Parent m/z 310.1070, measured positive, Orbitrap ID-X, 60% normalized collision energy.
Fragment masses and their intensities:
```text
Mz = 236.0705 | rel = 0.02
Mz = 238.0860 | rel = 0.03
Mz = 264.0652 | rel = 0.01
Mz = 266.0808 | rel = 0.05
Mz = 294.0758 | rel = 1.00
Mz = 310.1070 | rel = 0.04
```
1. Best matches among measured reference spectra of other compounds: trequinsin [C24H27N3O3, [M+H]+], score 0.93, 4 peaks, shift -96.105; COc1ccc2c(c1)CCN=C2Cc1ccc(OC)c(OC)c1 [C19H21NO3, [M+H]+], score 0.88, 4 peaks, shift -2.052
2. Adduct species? [M+H]+
3. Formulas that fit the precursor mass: C18H15NO4 (-1.2 ppm), C8H19ClF3N5S (-1.5 ppm), C13H16ClN5O2 (+1.5 ppm), C11H15N7O2S (-3.5 ppm), C8H17Cl2N9 (+4.3 ppm); 25 CHNOPSFCl formulas within 5 ppm
4. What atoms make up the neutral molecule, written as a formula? C18H15NO4
5. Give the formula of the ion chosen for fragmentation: C18H16NO4+
6. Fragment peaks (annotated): 294.0758 C17H12NO4+; 266.0808 C16H12NO3+
7. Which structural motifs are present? methoxy; benzene ring; pyridine
8. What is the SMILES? COc1cccc2c(=O)cc(-c3ccc4c(c3)OCO4)n(C)c12
